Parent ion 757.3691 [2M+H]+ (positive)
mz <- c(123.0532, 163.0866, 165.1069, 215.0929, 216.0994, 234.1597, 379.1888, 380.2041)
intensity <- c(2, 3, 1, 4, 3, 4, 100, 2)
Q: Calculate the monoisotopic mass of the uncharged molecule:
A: 378.1804
Q: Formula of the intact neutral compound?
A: C20H22N6O2
Q: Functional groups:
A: amide, pyridine, pyrrolidine
Q: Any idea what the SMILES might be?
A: O=C(c1ccc2nncn2c1)N1CCC(Oc2cccnc2N2CCCC2)C1
Q: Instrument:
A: Bruker timsTOF Pro 2
Q: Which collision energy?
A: 20/40/60 eV combined
Q: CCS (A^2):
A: 260.8
